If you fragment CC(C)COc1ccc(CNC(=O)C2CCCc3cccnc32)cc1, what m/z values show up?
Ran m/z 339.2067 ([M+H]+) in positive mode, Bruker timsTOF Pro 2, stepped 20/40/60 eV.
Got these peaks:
MAJOR, 30-100%: m/z 163.1122,107.0493
MODERATE, 5-30%: m/z 339.2075,77.0387
MINOR, 0-5%: m/z 132.0813
CCS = 196.3
